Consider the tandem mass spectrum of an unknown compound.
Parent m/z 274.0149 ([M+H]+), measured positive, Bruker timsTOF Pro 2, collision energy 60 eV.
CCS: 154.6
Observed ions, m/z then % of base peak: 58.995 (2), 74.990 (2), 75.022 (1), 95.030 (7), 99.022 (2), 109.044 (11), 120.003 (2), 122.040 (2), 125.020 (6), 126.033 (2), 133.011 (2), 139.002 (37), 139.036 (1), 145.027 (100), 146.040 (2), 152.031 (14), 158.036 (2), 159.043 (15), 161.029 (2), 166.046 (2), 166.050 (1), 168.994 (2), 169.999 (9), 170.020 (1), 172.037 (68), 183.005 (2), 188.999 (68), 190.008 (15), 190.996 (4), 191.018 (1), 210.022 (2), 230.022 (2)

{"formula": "C11H6F3NO2S", "groups": "carboxylic acid; benzene ring; thiazole; trifluoromethyl", "smiles": "O=C(O)c1cnc(-c2ccc(C(F)(F)F)cc2)s1"}
